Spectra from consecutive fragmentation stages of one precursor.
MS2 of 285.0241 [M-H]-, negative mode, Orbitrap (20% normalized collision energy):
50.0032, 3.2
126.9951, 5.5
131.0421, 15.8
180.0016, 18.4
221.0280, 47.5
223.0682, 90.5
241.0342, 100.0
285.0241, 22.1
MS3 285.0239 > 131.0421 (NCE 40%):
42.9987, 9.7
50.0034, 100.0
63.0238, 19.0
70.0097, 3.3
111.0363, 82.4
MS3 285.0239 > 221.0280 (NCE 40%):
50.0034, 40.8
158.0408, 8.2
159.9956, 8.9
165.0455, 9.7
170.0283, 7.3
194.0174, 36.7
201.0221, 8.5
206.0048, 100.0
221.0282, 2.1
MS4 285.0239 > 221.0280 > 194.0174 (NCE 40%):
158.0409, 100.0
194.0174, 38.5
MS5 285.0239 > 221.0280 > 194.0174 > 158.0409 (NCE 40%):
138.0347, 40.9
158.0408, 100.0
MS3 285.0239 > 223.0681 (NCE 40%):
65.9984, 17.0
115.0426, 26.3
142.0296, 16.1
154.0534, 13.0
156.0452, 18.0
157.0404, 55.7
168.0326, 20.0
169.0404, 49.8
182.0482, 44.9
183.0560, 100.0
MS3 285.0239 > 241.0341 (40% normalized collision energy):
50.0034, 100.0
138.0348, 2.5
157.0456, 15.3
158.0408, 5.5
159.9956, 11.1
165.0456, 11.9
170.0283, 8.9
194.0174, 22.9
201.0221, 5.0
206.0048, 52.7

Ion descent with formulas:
C12H8ClF2N2O2- -(C7H3ClO2)-> C5H5F2N2-
C12H8ClF2N2O2- -(CHFO2)-> C11H7ClFN2- -(CHN)-> C10H6ClFN- -(ClH)-> C10H5FN-
C12H8ClF2N2O2- -(CO2)-> C11H8ClF2N2-
FORMULA	C12H9ClF2N2O2
SMILES	Cc1nn(-c2ccccc2Cl)c(C(F)F)c1C(=O)O
